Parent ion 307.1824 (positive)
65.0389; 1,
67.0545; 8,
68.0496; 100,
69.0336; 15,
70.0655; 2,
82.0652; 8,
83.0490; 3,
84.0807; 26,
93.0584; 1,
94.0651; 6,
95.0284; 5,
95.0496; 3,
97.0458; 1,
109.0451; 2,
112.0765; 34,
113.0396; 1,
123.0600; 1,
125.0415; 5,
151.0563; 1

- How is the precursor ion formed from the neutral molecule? [M+H]+
- Identify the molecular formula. C17H23FN2O2
- Assign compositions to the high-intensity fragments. 112.0765 C6H10NO+, 84.0807 C5H10N+, 82.0652 C5H8N+, 69.0336 C4H5O+, 68.0496 C4H6N+
- Rings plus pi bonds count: 7
- Inferred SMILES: O=C(CC1CCNC1)N1CCC(Oc2cccc(F)c2)CC1
- Proposed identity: 1-[4-(3-fluorophenoxy)piperidin-1-yl]-2-[(3S)-pyrrolidin-3-yl]ethan-1-one
- Instrument: Bruker timsTOF Pro 2
- Collision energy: 60 eV
- CCS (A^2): 181.0
